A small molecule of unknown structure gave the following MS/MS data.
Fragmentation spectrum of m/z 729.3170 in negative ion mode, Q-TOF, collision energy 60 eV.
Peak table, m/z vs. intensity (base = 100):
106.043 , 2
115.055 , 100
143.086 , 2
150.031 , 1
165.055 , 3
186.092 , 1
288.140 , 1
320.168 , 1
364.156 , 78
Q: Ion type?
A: [2M-H]-
Q: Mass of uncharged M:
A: 365.1627
Q: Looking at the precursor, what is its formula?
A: C44H45N2O8-
Q: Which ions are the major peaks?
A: 364.156 C22H22NO4-, 165.055 C9H9O3-, 115.055 C9H7-
Q: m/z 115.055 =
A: C9H7-
Q: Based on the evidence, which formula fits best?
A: C22H23NO4
Q: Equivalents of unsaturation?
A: 12
Q: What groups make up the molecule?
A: carboxylic acid; amide; methoxy; benzene ring
Q: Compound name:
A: 4-[2-({2',3'-dihydrospiro[cyclopropane-1,1'-inden]-3-yl}formamido)ethyl]-3-methoxybenzoic acid
Q: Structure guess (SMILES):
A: COc1cc(C(=O)O)ccc1CCNC(=O)C1CC12CCc1ccccc12
